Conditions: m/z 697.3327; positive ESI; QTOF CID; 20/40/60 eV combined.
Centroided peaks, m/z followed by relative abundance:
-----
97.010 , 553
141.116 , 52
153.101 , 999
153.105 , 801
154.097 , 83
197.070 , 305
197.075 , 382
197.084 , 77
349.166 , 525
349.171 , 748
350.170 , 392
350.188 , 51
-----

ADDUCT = [2M+H]+
NEUTRAL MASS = 348.1620
PRECURSOR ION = C34H49N8O4S2+
FRAGMENTS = 197.075 C9H13N2OS+, 154.097 C7H12N3O+, 153.101 C8H13N2O+, 97.010 C5H5S+
FORMULA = C17H24N4O2S
RDBE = 8
GROUPS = amide, secondary amine, thiophene, pyrazole
SMILES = c1(CNC(=O)C(C)NCC2CCOC2c2cnn(C)c2)cccs1
